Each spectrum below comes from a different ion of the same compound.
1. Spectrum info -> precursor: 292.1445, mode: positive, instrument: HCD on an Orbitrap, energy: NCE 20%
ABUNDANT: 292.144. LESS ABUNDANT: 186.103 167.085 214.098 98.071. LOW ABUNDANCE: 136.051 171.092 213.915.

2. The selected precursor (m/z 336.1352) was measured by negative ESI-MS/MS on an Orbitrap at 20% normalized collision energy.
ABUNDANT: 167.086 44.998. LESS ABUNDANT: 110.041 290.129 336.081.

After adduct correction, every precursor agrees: 291.1372 from 292.1445 as [M+H]+, 291.1370 from 336.1352 as [M+HCOO]-.
Anyone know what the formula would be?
C18H17N3O
Assign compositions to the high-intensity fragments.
from the [M+H]+ precursor, 214.098 C12H12N3O+, 186.103 C11H12N3+, 167.085 C13H11+, 136.051 C6H6N3O+, 98.071 C4H8N3+
SMILES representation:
Cn1cc(NC(=O)C(c2ccccc2)c2ccccc2)cn1
